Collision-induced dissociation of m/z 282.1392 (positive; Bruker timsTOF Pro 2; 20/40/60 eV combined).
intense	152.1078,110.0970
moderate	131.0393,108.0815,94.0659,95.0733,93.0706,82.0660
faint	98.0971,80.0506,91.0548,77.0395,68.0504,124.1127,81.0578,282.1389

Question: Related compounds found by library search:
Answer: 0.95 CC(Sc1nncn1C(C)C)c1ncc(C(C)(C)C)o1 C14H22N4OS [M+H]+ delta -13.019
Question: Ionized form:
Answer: [M+H]+
Question: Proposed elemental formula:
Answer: C12H19N5OS
Question: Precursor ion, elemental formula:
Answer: C12H20N5OS+
Question: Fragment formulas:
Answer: 152.1078 C9H14NO+; 131.0393 C3H7N4S+; 110.0970 C7H12N+; 108.0815 C7H10N+; 98.0971 C6H12N+; 95.0733 C6H9N+; 94.0659 C6H8N+; 82.0660 C5H8N+
Question: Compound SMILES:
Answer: CC(Sc1nnc(N)n1C)c1ncc(C(C)(C)C)o1
